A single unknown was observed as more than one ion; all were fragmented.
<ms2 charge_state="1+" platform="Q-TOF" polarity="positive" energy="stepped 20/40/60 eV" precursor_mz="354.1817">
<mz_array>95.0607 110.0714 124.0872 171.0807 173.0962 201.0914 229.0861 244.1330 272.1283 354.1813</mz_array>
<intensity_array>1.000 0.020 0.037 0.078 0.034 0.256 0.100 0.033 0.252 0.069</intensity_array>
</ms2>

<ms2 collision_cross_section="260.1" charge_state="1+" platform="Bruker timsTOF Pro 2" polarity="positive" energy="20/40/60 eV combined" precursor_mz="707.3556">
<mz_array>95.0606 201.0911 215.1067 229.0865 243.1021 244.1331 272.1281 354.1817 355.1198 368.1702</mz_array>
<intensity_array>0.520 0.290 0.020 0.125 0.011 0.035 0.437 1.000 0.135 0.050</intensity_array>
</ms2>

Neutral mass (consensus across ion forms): 353.1744 from 354.1817 as [M+H]+; 353.1742 from 707.3556 as [2M+H]+
FORMULA: C20H23N3O3
FRAGMENTS: from the [M+H]+ precursor, 272.1283 C16H18NO3+, 229.0861 C14H13O3+, 201.0914 C13H13O2+, 171.0807 C12H11O+, 95.0607 C5H7N2+
SMILES: CN(Cc1cnn(C)c1)C(=O)COc1ccc2oc3c(c2c1)CCCC3
